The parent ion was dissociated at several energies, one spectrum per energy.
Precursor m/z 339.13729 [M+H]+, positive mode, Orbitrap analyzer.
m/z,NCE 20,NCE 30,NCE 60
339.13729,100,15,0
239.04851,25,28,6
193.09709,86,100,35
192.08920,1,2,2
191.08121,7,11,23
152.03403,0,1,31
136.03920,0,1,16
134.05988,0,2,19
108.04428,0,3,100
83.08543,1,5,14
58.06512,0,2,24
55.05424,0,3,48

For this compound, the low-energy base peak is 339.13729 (C16H23N2O4S+) and the high-energy base peak is 108.04428 (C6H6NO+).
Assign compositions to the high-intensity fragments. 239.04851 C10H11N2O3S+, 193.09709 C10H13N2O2+, 191.08121 C10H11N2O2+, 136.03920 C7H6NO2+, 134.05988 C8H8NO+, 108.04428 C6H6NO+, 83.08543 C6H11+, 58.06512 C3H8N+
Formula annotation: C16H22N2O4S
Structure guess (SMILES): CN1CCOc2ccc(NS(=O)(=O)C3CCCCC3)cc2C1=O
